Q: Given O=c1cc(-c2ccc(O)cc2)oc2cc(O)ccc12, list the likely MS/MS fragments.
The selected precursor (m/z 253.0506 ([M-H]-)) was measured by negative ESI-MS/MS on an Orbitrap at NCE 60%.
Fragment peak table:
- 223.0393	4
- 208.0519	3 [C14H8O2-]
- 180.0574	3
- 153.0188	2
- 135.0083	4
- 133.0291	6 [C8H5O2-]
- 132.0215	3 [C8H4O2-]
- 117.0341	100 [C8H5O-]
- 93.0341	4 [C6H5O-]
- 91.0185	27 [C6H3O-]
- 89.0392	4
- 41.0029	2
